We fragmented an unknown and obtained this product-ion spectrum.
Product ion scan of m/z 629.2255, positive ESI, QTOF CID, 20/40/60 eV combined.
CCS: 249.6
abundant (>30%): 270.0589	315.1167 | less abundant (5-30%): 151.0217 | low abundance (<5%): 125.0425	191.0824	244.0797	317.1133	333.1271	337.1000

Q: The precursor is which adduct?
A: [2M+H]+
Q: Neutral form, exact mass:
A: 314.1089
Q: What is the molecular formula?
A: C17H18N2O2S
Q: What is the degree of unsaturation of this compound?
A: 10
Q: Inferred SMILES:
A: c1(NC(=O)c2cc3c(s2)CCC3)cccc(C(=O)NCC)c1
